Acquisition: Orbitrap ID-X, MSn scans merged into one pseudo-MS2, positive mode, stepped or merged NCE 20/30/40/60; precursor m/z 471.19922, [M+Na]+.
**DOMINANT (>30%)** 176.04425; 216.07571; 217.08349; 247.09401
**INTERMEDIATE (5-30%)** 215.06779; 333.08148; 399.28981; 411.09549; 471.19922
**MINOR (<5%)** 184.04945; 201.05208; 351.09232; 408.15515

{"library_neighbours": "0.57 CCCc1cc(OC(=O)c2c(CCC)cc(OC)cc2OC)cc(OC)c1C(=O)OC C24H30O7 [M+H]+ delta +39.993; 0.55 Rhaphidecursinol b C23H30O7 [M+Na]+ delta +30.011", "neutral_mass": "448.2097", "candidate_formulas": "C24H32O8 (+0.6 ppm), C14H33FN6O7S (-3.5 ppm), C20H31ClF6N2 (+4.5 ppm), C20H37ClF3O3P (-4.7 ppm); 84 CHNOPSFCl formulas within 5 ppm", "formula": "C24H32O8", "precursor_ion": "C24H32NaO8+", "fragments": "247.09401 C12H16NaO4+, 216.07571 C11H13NaO3+, 176.04425 C8H9NaO3+", "rdbe": "9", "class": "Organic oxygen compounds / Organooxygen compounds", "np_class": "Shikimates and Phenylpropanoids; Lignans; Neolignans", "smiles": "C=CCC1=CC2(OC)C(=O)C(OC)(OC)C1C1C(OC)(OC)C(=O)C(OC)=CC12CC=C", "name": "Asatone", "main_genus": "Asarum"}
